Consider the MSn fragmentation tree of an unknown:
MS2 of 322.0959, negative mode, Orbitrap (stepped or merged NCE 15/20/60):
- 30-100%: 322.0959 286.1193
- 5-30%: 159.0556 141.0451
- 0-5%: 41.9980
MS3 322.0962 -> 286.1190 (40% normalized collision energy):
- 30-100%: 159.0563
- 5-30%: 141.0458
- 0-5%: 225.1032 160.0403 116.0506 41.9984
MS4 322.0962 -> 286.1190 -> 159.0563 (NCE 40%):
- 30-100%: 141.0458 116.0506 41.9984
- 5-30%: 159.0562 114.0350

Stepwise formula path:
C15H17ClN3O3- -(ClH)-> C15H16N3O3- -(C6H9NO2)-> C9H7N2O-
1. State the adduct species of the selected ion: [M+Cl]-
2. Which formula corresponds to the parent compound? C15H17N3O3
3. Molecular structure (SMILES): NC(=O)C1(O)CCN(C(=O)c2cccc3cc[nH]c23)CC1
